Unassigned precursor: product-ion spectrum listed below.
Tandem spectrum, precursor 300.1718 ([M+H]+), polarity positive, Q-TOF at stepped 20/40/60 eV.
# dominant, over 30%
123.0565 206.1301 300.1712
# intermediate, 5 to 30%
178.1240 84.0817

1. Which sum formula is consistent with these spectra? C17H21N3O2
2. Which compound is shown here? 4,5-dimethyl-3-[(2S)-2-(phenoxymethyl)pyrrolidine-1-carbonyl]-1H-pyrazole
3. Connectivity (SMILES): Cc1[nH]nc(C(=O)N2CCCC2COc2ccccc2)c1C
